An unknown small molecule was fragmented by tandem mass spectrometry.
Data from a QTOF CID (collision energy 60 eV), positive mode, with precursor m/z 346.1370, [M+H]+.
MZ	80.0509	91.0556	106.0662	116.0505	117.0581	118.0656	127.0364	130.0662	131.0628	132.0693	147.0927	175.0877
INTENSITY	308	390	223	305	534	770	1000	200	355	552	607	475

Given [M+H]+, one obtains M = 346.1370 - 1.0073 = 345.1297 Da.
Taking C18H17F2N3O2 from the 65 candidates at 10 ppm (+2.4 ppm error, RDBE 11).
Taking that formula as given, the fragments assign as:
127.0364 C7H5F2+, loss of C11H13N3O2
118.0656 C8H8N+, loss of C10H10F2N2O2
Bond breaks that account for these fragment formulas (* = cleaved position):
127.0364 *Cc1ccc(F)cc1F
Compound: N1(C)C(=O)CC(NC(=O)Cc2ccc(F)cc2F)C1c1cccnc1; Formula: C18H17F2N3O2
